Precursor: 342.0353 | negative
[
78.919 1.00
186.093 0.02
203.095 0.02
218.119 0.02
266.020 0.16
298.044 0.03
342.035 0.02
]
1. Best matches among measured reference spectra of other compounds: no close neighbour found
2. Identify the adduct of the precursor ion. [M-H]-
3. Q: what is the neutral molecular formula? C14H18BrNO4
4. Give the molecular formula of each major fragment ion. 298.044 C13H17BrNO2-; 266.020 C12H13BrNO-; 78.919 Br-
5. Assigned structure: COc1cc(Br)ccc1C(C)NC(=O)C(C)(C)C(=O)O
6. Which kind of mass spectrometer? Bruker timsTOF Pro 2
7. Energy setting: stepped 20/40/60 eV
8. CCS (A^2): 175.8
